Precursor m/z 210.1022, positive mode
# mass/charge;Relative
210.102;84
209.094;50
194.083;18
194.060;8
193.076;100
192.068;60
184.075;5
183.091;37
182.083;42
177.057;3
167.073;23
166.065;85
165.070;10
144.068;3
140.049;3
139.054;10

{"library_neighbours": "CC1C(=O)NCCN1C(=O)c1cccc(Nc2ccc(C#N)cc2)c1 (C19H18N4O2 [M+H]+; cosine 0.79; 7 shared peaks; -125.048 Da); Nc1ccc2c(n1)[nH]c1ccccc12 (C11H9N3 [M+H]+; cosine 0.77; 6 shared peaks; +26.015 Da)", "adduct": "[M+H]+", "candidate_formulas": "C5H15N5O2S (+1.3 ppm), C13H11N3 (-1.8 ppm)", "formula": "C13H11N3", "precursor_ion": "C13H12N3+", "neutral_losses": "H3N (ammonia) to 193.076", "groups": "aniline nitrogen; benzene ring; pyridine", "smiles": "Nc1ccc2cc3ccc(N)cc3nc2c1", "name": "Proflavine", "instrument": "Orbitrap ID-X", "collision_energy": "NCE 60%"}
